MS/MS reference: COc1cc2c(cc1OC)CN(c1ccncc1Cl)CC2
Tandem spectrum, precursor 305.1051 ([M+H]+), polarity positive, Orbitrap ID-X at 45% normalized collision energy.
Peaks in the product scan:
# intense (> 30 %)
141.021 [C6H6ClN2+]
# moderate (5–30 %)
162.067, 177.091 [C11H13O2+], 289.074 [C15H14ClN2O2+], 305.105 [C16H18ClN2O2+]
# faint (≤ 5 %)
114.010 [C5H5ClN+], 129.021 [C5H6ClN2+], 146.072, 165.091 [C10H13O2+]
